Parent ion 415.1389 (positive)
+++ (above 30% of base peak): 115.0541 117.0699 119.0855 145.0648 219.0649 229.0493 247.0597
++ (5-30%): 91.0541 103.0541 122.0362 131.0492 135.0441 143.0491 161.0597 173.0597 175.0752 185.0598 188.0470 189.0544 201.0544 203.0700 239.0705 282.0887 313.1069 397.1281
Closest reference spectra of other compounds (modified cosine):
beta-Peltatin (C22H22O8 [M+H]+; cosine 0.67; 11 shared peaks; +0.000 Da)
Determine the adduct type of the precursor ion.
[M+H]+
What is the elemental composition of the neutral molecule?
C22H22O8
Which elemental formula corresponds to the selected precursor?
C22H23O8+
In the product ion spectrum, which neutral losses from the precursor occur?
H2O (water) to 397.1281
Peaks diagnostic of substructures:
91.0541 = benzyl/tropylium
IHD?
12
Molecule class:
Lignans, neolignans and related compounds > Lignan lactones > Podophyllotoxins
What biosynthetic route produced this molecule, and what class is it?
Shikimates and Phenylpropanoids / Lignans / Arylnaphthalene and aryltetralin lignans
Suggested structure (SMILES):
COc1cc(C2c3cc4c(cc3C(O)C3COC(=O)C23)OCO4)cc(OC)c1OC
Record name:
podophyllotoxin
Most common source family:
Berberidaceae
Instrument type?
Orbitrap ID-X, MSn scans merged into one pseudo-MS2
Collision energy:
merged NCE 15/20/40/60
